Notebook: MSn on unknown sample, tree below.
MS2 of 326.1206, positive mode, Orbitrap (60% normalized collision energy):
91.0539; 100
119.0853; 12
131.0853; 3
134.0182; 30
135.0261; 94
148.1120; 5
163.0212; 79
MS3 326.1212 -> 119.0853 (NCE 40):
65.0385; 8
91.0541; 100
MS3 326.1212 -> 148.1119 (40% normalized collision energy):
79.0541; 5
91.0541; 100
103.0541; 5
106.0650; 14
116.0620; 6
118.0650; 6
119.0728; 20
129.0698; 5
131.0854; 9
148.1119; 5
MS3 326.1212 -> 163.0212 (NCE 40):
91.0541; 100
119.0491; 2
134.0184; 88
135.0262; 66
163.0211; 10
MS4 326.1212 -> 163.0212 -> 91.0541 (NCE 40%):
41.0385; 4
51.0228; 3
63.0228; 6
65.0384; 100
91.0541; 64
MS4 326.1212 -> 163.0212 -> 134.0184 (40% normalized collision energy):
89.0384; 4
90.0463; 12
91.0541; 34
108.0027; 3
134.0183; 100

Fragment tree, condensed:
C19H20NO2S+ -(C10H9NO2S)-> C9H11+
C19H20NO2S+ -(C9H6O2S)-> C10H14N+
C19H20NO2S+ -(C10H13NO)-> C9H7OS+ -(C2OS)-> C7H7+
C19H20NO2S+ -(C10H13NO)-> C9H7OS+ -(CHO)-> C8H6S+
How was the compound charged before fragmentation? [M+H]+. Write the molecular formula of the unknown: C19H19NO2S. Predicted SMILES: CCC(C(=O)NCc1cc(-c2ccoc2)cs1)c1ccccc1.
